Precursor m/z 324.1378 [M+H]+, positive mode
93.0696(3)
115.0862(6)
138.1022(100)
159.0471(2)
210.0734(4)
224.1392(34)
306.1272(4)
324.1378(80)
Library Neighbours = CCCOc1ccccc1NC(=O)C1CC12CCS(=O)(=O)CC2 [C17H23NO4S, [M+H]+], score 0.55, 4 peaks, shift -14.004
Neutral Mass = 323.1304
Formula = C15H21N3O3S
Smiles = Cc1c(NC(=O)C2CC23CCS(=O)(=O)CC3)n[nH]c1C1CC1
Instrument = Orbitrap ID-X
Collision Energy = NCE 20%
